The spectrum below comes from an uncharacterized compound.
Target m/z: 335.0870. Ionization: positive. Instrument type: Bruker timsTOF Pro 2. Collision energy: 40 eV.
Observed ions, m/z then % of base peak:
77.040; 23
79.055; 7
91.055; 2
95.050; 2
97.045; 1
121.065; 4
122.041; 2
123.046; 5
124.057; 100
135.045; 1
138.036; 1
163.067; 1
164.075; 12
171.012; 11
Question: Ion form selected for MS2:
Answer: [M+H]+
Question: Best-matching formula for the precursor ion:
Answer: C16H16FN2O3S+
Question: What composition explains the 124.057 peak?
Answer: C7H7FN+
Question: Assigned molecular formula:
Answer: C16H15FN2O3S
Question: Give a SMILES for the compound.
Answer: COc1ccccc1S(=O)(=O)N(CCC#N)c1ccc(F)cc1
Question: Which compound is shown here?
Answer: N-(2-cyanoethyl)-N-(4-fluorophenyl)-2-methoxybenzene-1-sulfonamide
